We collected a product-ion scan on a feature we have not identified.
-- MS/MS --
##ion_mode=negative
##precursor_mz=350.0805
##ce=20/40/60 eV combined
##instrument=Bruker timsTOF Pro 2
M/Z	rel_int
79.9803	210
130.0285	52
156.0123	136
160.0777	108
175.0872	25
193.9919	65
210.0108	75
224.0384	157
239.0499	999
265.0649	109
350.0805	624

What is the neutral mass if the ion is [M-H]-? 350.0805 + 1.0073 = 351.0878 Da.
Of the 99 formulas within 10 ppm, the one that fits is C15H17N3O5S (-3.2 ppm, RDBE 9).
Product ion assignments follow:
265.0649 C12H13N2O3S-, loss of C3H3NO2
239.0499 C10H11N2O3S-, loss of C5H5NO2
224.0384 C10H10NO3S-, loss of C5H6N2O2
193.9919 C8H4NO3S-, loss of C7H12N2O2
160.0777 C10H10NO-, loss of C5H6N2O4S
156.0123 C6H6NO2S-, loss of C9H10N2O3
79.9803 H2NO2S-, loss of C15H14N2O3
The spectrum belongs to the C15H17N3O5S compound CN1C(=O)CC(NS(=O)(=O)c2cccc(C(=O)NC3CC3)c2)C1=O.
